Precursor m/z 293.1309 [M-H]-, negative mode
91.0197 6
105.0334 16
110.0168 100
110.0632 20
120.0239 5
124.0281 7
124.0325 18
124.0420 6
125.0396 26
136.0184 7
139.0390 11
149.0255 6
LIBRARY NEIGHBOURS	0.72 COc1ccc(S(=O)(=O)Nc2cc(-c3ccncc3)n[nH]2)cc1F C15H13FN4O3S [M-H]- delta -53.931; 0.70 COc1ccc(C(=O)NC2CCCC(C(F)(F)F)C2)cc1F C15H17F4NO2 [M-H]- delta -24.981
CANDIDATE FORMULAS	C15H19FN2O3 (+0.7 ppm), C12H24Cl2N4 (+1.3 ppm), C10H20ClFN6O (+3.6 ppm), C9H20FN6O2P (+4.2 ppm), C15H22ClF3 (+6.7 ppm); 26 CHNOPSFCl formulas within 10 ppm
FORMULA	C15H19FN2O3
PRECURSOR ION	C15H18FN2O3-
RDBE	7
SMILES	C1C(C)CC(=O)NC1C(=O)NCc1cc(F)cc(OC)c1
INSTRUMENT	Bruker timsTOF Pro 2
COLLISION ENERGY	60 eV
CCS	171.5
